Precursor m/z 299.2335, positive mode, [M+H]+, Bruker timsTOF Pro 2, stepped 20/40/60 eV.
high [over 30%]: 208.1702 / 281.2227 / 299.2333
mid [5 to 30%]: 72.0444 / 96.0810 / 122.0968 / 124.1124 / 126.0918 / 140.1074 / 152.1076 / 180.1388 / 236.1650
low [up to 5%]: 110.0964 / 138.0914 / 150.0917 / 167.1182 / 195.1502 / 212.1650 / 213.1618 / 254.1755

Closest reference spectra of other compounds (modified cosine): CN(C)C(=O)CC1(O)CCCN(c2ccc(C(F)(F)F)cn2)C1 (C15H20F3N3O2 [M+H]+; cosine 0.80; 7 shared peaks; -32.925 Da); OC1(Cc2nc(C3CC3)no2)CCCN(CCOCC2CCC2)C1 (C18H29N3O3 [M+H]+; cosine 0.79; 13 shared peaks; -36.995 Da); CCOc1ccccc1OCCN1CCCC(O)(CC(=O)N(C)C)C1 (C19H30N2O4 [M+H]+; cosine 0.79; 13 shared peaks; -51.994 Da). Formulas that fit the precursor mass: C16H30N2O3 (+1.9 ppm), C14H27FN6 (-6.4 ppm), C16H30F4 (-7.2 ppm); 4 CHNOPSFCl formulas within 10 ppm. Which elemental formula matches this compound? C16H30N2O3. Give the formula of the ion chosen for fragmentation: C16H31N2O3+. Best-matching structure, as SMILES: C1CN(CCOCC2CCC2)CC(O)(CC(=O)N(C)C)C1.
